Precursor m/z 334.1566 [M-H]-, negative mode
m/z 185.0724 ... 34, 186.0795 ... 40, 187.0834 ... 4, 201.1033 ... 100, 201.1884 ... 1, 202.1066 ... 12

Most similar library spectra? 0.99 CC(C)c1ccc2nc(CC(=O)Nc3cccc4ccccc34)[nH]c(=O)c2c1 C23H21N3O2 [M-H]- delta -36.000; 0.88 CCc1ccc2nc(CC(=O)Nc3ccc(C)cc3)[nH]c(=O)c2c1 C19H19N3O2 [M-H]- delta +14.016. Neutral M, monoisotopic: 335.1634. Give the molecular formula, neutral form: C20H21N3O2. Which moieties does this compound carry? amide; benzene ring; pyrimidine. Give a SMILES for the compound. CC(C)c1ccc2nc(CC(=O)NCc3ccccc3)[nH]c(=O)c2c1. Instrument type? Bruker timsTOF Pro 2. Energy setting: 40 eV. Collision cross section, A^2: 190.3.
